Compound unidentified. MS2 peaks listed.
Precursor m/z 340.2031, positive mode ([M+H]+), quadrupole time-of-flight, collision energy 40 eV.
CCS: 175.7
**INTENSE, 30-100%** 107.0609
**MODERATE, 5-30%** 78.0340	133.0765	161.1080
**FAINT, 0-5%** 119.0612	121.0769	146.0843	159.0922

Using [M+H]+, the arithmetic 340.2031 - 1.0073 gives 339.1958 Da for M.
Formula: C20H25N3O2, +3.4 ppm, RDBE 10 (one of 28 candidates at 10 ppm).
Fragment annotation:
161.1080 C10H13N2+, loss of C10H13NO2
133.0765 C8H9N2+, loss of C12H17NO2
107.0609 C6H7N2+, loss of C14H19NO2
78.0340 C5H4N+, loss of C15H22N2O2
In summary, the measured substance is Cc1ccccc1OCC(=O)N(C)C1CCN(c2ccccn2)CC1, of composition C20H25N3O2.
